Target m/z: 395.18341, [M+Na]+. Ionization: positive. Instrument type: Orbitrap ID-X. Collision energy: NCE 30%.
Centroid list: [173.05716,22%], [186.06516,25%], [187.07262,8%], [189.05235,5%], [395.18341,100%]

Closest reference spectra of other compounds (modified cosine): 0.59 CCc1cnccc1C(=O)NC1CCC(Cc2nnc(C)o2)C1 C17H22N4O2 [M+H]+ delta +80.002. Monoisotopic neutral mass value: 372.1937. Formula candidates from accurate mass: C15H34ClN2O4P (-0.8 ppm), C22H28O5 (+1.4 ppm), C20H33FOS2 (-4.0 ppm); 30 CHNOPSFCl formulas within 5 ppm. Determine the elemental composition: C22H28O5. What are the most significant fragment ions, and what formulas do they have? 189.05235 C9H10NaO3+; 187.07262 C10H12NaO2+; 186.06516 C10H11NaO2+; 173.05716 C9H10NaO2+. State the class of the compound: Benzene and substituted derivatives / Phenylpropanes. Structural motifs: methoxy; benzene ring. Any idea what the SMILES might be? C=CCc1ccc(OC(C)Cc2cc(OC)c(OC)c(OC)c2)c(OC)c1.
